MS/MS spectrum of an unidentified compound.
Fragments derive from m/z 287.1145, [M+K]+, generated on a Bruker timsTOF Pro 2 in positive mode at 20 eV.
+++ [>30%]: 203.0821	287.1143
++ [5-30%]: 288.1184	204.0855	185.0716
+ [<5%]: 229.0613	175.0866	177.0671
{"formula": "C14H20N2O2", "smiles": "COc1cccc(CCNC(=O)C2(N)CCC2)c1"}
